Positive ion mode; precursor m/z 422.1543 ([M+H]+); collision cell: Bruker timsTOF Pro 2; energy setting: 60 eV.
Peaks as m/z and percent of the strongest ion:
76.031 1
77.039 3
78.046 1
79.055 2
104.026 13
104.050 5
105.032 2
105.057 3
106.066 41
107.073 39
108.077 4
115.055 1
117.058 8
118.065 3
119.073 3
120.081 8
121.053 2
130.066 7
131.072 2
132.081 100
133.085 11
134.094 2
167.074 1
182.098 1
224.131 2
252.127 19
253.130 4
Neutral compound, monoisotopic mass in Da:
421.1460
Precursor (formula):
C23H24N3O3S+
Q: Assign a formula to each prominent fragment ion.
252.127 C16H16N2O+, 132.081 C9H10N+, 120.081 C8H10N+, 107.073 C7H9N+, 106.066 C7H8N+
Assignment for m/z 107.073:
C7H9N+
Loss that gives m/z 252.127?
C7H8NO2S
Are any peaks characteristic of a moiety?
77.039 = phenyl
Which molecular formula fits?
C23H23N3O3S
Rings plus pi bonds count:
14
Structural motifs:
amide, aniline nitrogen, sulfonamide, benzene ring, pyridine
Structure, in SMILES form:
CN(c1ccccc1)S(=O)(=O)c1ccc(C(=O)NCC2(c3ccncc3)CC2)cc1
Known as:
4-[methyl(phenyl)sulfamoyl]-N-{[1-(pyridin-4-yl)cyclopropyl]methyl}benzamide
